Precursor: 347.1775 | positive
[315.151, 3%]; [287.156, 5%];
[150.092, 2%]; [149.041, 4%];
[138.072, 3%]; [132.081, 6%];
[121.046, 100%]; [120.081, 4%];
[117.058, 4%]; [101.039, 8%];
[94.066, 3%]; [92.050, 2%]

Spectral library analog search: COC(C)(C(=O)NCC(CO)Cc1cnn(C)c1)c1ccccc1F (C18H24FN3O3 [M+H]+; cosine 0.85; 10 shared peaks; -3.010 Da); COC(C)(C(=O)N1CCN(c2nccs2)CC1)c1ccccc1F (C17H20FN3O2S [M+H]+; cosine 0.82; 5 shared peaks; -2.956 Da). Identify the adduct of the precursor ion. [M+H]+. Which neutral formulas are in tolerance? C19H23FN2O3 (+2.8 ppm), C10H28FN6O2PS (-4.0 ppm), C14H24ClFN6O (+5.2 ppm), C16H24F6O (-8.4 ppm); 56 CHNOPSFCl formulas within 10 ppm. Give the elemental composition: C19H23FN2O3. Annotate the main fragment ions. 287.156 C17H20FN2O+, 149.041 C9H6FO+, 138.072 C8H9FN+, 132.081 C9H10N+, 121.046 C8H6F+, 120.081 C8H10N+, 117.058 C8H7N+, 101.039 C8H5+. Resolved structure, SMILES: COC(C)(C(=O)NCC(CO)Cc1cccnc1)c1ccccc1F. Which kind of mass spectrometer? Bruker timsTOF Pro 2. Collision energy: 40 eV. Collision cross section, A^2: 179.5.
